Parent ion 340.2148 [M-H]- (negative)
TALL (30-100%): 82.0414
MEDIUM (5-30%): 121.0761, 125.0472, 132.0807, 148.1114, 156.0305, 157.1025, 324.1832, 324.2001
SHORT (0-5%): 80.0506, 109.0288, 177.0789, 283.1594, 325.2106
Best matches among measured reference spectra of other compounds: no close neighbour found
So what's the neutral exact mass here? 341.2216
Formulas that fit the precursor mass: C11H29ClFN9 (+0.7 ppm), C19H27N5O (+1.5 ppm), C11H31N7O3S (+3.4 ppm); 19 CHNOPSFCl formulas within 10 ppm
Which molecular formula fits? C19H27N5O
What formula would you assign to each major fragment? 324.1832 C18H22N5O-; 132.0807 C9H10N-; 82.0414 C3H4N3-
Best-matching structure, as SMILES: Cc1n[nH]nc1C(=O)NC1CCN(c2ccc(C(C)(C)C)cc2)CC1
MS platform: Bruker timsTOF Pro 2
CE: 60 eV
Collision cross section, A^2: 205.9
